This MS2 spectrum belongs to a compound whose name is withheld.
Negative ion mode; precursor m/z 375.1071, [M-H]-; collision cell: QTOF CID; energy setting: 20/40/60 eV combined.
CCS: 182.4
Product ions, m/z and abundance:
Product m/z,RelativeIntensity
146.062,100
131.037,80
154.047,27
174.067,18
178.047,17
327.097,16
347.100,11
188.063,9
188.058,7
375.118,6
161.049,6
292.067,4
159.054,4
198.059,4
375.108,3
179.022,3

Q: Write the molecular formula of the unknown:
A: C18H15F3N4O2
Q: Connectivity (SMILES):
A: COc1cccc(-n2cc(C(=O)NCC(F)(F)c3cccc(F)c3)nn2)c1
